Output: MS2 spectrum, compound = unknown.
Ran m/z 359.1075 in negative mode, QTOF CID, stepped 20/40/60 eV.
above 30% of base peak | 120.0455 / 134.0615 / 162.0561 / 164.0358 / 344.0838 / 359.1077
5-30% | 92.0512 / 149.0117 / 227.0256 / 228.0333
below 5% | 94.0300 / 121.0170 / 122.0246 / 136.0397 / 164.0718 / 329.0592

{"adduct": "[M-H]-", "formula": "C18H20N2O4S", "smiles": "c1(OC)ccc(NC(C)=O)cc1S(=O)(=O)N1CCCc2ccccc21"}
